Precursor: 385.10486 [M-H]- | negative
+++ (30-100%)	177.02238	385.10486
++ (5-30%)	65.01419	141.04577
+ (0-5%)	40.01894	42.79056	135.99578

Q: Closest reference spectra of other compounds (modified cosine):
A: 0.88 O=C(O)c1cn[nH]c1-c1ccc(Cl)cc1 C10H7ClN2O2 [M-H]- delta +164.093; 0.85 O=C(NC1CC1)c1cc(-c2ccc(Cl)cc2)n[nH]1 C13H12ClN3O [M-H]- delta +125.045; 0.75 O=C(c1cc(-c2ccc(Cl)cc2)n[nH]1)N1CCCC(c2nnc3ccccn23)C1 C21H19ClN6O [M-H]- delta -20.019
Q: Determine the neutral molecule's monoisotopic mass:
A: 386.1121
Q: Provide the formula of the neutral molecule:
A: C17H18ClF3N4O
Q: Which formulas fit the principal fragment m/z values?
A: 177.02238 C9H6ClN2-, 141.04577 C9H5N2-, 65.01419 C3HN2-, 40.01894 C2H2N-
Q: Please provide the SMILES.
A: O=C(NCC1CCN(CC(F)(F)F)C1)c1cc(-c2ccccc2Cl)n[nH]1
Q: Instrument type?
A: Orbitrap ID-X, MSn scans merged into one pseudo-MS2
Q: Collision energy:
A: stepped or merged NCE 20/40/45/60
